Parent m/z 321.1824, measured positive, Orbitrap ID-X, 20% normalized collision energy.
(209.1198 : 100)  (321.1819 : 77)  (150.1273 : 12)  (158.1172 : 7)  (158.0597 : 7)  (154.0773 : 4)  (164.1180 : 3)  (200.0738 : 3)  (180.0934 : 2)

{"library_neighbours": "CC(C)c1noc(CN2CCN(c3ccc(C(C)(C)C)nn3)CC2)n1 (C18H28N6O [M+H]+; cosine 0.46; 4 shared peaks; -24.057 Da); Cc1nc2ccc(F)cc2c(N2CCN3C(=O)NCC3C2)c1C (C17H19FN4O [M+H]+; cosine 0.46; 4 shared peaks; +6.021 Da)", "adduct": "[M+H]+", "neutral_mass": "320.1761", "candidate_formulas": "C10H21F5N6 (+1.1 ppm), C10H24N8O2S (+2.6 ppm), C15H21FN6O (-3.0 ppm), C17H24F4O (-3.8 ppm), C17H24N2O4 (+4.7 ppm); 13 CHNOPSFCl formulas within 5 ppm", "formula": "C15H21FN6O", "fragments": "209.1198 C10H14FN4+, 164.1180 C9H14N3+, 154.0773 C7H9FN3+", "groups": "tertiary amine; piperazine; pyrimidine; aryl fluoride", "smiles": "n1cnc(C)c(F)c1N1CCN(Cc2nc(C(C)C)no2)CC1"}
